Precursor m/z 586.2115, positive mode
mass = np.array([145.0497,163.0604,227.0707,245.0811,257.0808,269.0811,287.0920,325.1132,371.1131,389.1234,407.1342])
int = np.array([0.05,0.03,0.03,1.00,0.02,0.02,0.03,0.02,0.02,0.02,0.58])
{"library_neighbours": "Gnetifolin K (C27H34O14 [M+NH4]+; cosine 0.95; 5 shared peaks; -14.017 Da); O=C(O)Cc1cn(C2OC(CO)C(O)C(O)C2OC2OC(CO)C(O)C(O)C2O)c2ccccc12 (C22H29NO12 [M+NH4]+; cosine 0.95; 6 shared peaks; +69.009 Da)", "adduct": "[M+NH4]+", "formula": "C26H32O14", "np_class": "Shikimates and Phenylpropanoids / Stilbenoids / Monomeric stilbenes", "smiles": "c1c(O)cc(C=Cc2ccc(OC3OC(CO)C(O)C(O)C3O)cc2O)cc1OC1OC(CO)C(O)C(O)C1O", "name": "Mulberroside A", "reported_from": "Morus alba, Morus nigra, Morus lhou", "instrument": "Orbitrap ID-X", "collision_energy": "15% (normalized)"}
